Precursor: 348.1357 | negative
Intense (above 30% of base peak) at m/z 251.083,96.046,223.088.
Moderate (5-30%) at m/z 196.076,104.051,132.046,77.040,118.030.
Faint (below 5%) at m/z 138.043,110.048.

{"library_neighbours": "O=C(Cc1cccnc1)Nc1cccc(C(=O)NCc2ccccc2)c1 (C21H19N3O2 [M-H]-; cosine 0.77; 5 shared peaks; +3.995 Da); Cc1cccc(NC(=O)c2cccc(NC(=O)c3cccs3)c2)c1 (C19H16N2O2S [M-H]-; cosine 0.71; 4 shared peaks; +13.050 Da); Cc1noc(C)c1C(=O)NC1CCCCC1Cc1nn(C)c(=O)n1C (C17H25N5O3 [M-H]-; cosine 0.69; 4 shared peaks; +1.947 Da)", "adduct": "[M-H]-", "formula": "C20H19N3O3", "precursor_ion": "C20H18N3O3-", "fragments": "251.083 C15H11N2O2-; 223.088 C14H11N2O-; 196.076 C13H10NO-; 132.046 C8H6NO-; 118.030 C7H4NO-; 104.051 C7H6N-; 96.046 C5H6NO-; 77.040 C6H5-", "smiles": "Cc1nc(C)c(C(=O)NCc2cccc(C(=O)Nc3ccccc3)c2)o1", "instrument": "Bruker timsTOF Pro 2", "collision_energy": "40 eV", "ccs": "196.3"}
